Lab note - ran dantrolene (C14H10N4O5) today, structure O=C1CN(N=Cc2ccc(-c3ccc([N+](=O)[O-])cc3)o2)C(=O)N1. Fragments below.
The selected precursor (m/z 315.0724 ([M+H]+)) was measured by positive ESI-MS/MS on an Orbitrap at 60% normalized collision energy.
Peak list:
m/z        intensity  Annotation
--------------------------------
55.0288    20         C2H3N2+
92.0253    45
102.0460   95
104.0253   28
114.0460   100        C9H6+
115.0538   37         C9H7+
120.0200   14
121.0391   25         C6H5N2O+
130.0409   46
146.0357   24
158.0594   16
160.0389   62         C9H6NO2+
169.0518   50
169.0759   14         C11H9N2+
186.0547   32
